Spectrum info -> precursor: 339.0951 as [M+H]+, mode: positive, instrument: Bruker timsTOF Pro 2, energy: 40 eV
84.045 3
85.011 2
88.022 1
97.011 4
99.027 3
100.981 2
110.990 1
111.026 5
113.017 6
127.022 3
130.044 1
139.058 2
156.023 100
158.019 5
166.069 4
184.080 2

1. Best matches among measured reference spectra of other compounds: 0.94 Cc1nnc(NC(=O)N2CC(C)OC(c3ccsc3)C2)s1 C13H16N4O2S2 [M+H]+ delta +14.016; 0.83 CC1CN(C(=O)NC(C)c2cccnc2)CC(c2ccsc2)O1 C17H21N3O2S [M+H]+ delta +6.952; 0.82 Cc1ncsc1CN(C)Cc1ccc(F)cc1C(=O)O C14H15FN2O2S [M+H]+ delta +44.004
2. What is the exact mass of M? 338.0871
3. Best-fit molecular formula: C14H18N4O2S2
4. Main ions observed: 166.069 C9H12NS+; 156.023 C5H6N3OS+; 113.017 C4H5N2S+; 111.026 C6H7S+; 97.011 C5H5S+
5. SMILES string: CCc1nnc(NC(=O)N2CC(C)OC(c3ccsc3)C2)s1
